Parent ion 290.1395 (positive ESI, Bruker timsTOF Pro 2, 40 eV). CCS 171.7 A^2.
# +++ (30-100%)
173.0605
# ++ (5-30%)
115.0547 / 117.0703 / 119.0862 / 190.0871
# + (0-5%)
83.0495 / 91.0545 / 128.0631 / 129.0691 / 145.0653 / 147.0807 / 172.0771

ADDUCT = [M+H]+
NEUTRAL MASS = 289.1314
FORMULA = C16H19NO4
FRAGMENTS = 190.0871 C11H12NO2+, 173.0605 C11H9O2+, 119.0862 C9H11+
SMILES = C(=O)(NC1CC(O)C(O)C1)c1oc2c(C)cccc2c1C
